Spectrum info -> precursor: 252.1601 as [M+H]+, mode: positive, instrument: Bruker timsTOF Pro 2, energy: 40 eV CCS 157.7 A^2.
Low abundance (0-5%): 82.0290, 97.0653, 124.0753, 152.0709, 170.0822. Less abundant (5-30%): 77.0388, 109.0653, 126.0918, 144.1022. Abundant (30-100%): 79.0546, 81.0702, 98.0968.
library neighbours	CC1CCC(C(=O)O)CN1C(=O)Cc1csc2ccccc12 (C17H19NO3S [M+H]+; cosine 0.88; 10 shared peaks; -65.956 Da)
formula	C14H21NO3
fragments	98.0968 C6H12N+, 81.0702 C6H9+, 79.0546 C6H7+
groups	carboxylic acid; amide; piperidine
smiles	CC1CCC(C(=O)O)CN1C(=O)C1CC=CCC1
